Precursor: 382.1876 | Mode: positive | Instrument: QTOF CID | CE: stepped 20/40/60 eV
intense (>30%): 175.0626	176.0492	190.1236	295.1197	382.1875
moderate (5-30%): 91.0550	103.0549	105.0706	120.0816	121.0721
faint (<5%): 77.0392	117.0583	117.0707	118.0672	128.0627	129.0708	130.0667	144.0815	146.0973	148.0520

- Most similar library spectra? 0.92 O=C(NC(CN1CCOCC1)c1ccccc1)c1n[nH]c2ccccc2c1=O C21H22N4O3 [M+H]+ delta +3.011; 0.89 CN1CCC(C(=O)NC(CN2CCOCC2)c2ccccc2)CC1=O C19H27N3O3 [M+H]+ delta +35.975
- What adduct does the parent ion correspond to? [M+H]+
- Formula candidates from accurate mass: C11H25FN9O3P (+0.3 ppm), C20H23N5O3 (+0.6 ppm), C18H28N3O4P (-3.7 ppm), C16H29ClFN3O4 (-7.2 ppm), C18H33Cl2NO3 (-9.0 ppm); 60 CHNOPSFCl formulas within 10 ppm
- Give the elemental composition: C20H23N5O3
- What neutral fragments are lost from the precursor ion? C4H9NO (morpholine) to 295.1197
- Molecular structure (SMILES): O1CCN(CC(NC(=O)c2cnc3c(cnn3C)c2O)c2ccccc2)CC1
